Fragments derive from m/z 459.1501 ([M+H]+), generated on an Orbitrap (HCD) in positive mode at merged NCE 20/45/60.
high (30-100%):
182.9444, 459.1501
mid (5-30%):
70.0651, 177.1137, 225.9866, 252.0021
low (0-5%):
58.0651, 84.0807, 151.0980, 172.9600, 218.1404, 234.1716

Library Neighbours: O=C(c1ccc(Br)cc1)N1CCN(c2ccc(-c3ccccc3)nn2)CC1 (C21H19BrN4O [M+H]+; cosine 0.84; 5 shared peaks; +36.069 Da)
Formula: C21H27BrN6O
Precursor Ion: C21H28BrN6O+
Class: Piperazines
Smiles: Cc1cc(N2CCN(C)CC2)nc(N2CCN(C(=O)c3ccc(Br)cc3)CC2)n1
